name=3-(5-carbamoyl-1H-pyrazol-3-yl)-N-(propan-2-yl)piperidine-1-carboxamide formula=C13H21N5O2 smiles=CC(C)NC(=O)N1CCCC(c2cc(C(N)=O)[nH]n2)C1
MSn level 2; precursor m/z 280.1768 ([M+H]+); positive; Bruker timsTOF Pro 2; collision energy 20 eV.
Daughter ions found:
strong (>30%): 221.104 [C10H13N4O2+] 204.078 [C10H10N3O2+] 195.124 [C9H15N4O+] 280.176 [C13H22N5O2+]
medium (5-30%): 178.098 [C9H12N3O+] 263.151 [C13H19N4O2+] 177.103 165.103 [C9H13N2O+]
